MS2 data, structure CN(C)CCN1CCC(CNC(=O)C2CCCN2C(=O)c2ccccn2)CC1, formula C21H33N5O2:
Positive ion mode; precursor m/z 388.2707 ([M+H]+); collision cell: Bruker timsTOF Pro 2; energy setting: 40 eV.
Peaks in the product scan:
S (30-100%): m/z 175.0876; 343.2134
M (5-30%): m/z 72.0811; 106.0296
W (0-5%): m/z 78.0341; 124.1126; 151.1238; 203.0817
CCS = 189.3
